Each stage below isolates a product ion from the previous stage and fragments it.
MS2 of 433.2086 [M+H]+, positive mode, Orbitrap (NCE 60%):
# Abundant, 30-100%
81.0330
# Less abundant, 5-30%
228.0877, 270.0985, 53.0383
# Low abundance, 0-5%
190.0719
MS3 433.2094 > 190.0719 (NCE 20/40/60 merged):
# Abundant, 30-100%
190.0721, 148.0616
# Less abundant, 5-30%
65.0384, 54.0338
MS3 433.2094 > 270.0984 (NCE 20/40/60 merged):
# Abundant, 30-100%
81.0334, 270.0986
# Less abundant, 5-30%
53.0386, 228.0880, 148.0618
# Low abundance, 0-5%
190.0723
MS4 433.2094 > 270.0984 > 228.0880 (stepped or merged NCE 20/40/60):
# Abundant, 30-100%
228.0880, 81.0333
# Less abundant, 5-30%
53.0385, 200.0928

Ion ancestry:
C22H25N8O2+ -(C14H17N3O)-> C8H8N5O+
C22H25N8O2+ -(C9H13N3)-> C13H12N5O2+ -(C2H2O)-> C11H10N5O+
- Molecular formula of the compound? C22H24N8O2
- In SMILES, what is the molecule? O=C(CCc1nnc2ccc(NCc3ccco3)nn12)N1CCN(c2ccccn2)CC1
